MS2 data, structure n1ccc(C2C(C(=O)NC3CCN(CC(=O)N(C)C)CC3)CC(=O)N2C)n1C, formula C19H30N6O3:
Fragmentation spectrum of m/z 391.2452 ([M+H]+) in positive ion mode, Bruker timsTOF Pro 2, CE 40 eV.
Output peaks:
275.1509 100 C14H19N4O2+
124.0873 75 C6H10N3+
318.1925 71 C16H24N5O2+
244.1087 40 C13H14N3O2+
139.0870 28 C7H11N2O+
206.0931 17 C10H12N3O2+
180.1135 17 C9H14N3O+
70.0654 14 C4H8N+
109.0400 12 C5H5N2O+
96.0811 11 C6H10N+
121.0762 8 C7H9N2+
113.1076 7 C6H13N2+
193.0977 6 C10H13N2O2+
152.0708 6 C8H10NO2+
149.0712 5 C8H9N2O+
141.1021 4 C7H13N2O+
